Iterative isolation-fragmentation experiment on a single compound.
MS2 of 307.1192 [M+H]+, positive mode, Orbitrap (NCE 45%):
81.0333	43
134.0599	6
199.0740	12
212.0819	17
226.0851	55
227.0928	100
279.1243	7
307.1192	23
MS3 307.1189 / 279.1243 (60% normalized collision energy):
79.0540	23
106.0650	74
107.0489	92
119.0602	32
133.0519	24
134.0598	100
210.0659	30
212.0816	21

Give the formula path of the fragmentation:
C17H15N4O2+, minus CO gives C16H15N4O+
1. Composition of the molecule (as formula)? C17H14N4O2
2. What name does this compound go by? IRAK inhibitor 2
3. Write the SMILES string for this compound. Oc1ccc(-c2cnc3ccc(NCc4ccco4)nn23)cc1
